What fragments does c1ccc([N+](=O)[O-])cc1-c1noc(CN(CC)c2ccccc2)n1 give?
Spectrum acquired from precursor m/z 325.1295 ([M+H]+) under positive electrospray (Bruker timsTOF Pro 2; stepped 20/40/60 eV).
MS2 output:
strong (>30%): 106.065 [C7H8N+] 134.097 [C9H12N+]
medium (5-30%): 77.039 [C6H5+]
weak (<5%): 79.054 [C6H7+]
Collision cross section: 179.8
